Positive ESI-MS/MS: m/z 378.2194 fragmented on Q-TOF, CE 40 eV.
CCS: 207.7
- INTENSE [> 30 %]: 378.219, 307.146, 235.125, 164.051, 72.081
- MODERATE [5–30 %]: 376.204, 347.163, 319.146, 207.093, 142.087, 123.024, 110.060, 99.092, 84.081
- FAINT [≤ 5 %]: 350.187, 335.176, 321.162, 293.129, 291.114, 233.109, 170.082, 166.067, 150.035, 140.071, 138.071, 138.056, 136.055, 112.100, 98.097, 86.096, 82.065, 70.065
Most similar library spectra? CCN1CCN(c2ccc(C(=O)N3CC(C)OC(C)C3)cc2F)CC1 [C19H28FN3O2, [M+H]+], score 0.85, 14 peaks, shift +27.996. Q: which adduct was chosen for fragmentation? [M+H]+. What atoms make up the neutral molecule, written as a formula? C20H28FN3O3. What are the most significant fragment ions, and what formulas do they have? 307.146 C16H20FN2O3+; 235.125 C13H16FN2O+; 164.051 C9H7FNO+; 142.087 C7H12NO2+; 72.081 C4H10N+. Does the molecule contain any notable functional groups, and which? ester, amide, methoxy, tertiary amine, aniline nitrogen, benzene ring, piperidine. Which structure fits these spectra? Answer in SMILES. CCN1CCN(c2ccc(C(=O)N3CCC(C(=O)OC)CC3)cc2F)CC1.
